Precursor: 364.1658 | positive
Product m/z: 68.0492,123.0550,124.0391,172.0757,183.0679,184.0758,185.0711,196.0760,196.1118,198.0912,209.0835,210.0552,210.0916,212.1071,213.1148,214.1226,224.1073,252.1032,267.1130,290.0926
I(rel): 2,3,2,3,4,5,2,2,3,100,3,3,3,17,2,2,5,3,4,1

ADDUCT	[M+H]+
NEUTRAL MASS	363.1583
FORMULA	C21H21N3O3
SMILES	CC1(C)C=CN2C(=O)C3=CCCN3C(=O)C2CC12Nc1ccccc1C2=O
NAME	Austamide
REPORTED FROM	Aspergillus ustus
INSTRUMENT	Orbitrap ID-X
COLLISION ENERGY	NCE 60%
